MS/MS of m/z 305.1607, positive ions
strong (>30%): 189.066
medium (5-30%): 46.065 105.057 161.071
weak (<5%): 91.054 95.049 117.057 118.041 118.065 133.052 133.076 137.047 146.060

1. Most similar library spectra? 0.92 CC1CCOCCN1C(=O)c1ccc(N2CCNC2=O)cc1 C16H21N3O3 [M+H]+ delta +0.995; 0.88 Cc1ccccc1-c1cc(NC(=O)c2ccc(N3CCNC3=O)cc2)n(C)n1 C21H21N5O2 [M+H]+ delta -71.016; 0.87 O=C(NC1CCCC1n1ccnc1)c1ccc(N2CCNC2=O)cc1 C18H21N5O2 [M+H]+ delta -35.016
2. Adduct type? [M+H]+
3. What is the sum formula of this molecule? C15H20N4O3
4. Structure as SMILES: CC(NC(=O)c1ccc(N2CCNC2=O)cc1)C(=O)N(C)C
5. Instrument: Orbitrap ID-X
6. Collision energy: NCE 60%
